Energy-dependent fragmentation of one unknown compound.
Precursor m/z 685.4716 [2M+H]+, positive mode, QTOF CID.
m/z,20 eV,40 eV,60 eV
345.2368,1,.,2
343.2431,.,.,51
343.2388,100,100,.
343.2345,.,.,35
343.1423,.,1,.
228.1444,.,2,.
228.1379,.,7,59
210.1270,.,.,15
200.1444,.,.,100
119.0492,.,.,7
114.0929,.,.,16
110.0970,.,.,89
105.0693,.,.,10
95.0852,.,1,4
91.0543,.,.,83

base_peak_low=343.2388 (C21H31N2O2+); base_peak_high=200.1444 (C14H18N+)
Annotated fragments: 343.2388 C21H31N2O2+, 228.1379 C15H18NO+, 210.1270 C15H16N+, 200.1444 C14H18N+, 114.0929 C6H12NO+, 110.0970 C7H12N+, 91.0543 C7H7+. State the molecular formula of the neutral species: C21H30N2O2. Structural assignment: CC1CN(Cc2ccc(C(=O)NC(C3CC3)C3CC3)cc2)CC(C)O1. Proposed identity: N-(dicyclopropylmethyl)-4-[(2,6-dimethylmorpholin-4-yl)methyl]benzamide.
